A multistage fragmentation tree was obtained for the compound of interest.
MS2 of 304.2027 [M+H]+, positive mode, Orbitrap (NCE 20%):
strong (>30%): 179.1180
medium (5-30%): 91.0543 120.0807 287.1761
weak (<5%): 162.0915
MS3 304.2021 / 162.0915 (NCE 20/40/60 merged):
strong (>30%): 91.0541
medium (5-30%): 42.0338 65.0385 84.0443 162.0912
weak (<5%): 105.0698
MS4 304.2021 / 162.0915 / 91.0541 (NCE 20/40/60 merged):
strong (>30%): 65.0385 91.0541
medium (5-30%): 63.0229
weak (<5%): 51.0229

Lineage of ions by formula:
C17H26N3O2+, minus C7H14N2O gives C10H12NO+, minus C3H5NO gives C7H7+
Formula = C17H25N3O2
Smiles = NC(=O)CCN(Cc1ccccc1)C(=O)NC1CCCCC1
